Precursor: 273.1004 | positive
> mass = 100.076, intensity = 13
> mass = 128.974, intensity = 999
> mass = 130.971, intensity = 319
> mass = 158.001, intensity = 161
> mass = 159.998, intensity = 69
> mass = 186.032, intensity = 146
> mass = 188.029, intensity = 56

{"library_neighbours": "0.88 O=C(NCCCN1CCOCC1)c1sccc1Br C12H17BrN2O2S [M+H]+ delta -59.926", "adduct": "[M+H]+", "formula": "C12H17ClN2O3", "smiles": "O=C(NCCCN1CCOCC1)c1ccc(Cl)o1", "name": "5-chloro-N-[3-(morpholin-4-yl)propyl]furan-2-carboxamide", "instrument": "Bruker timsTOF Pro 2", "collision_energy": "40 eV", "ccs": "159.7"}
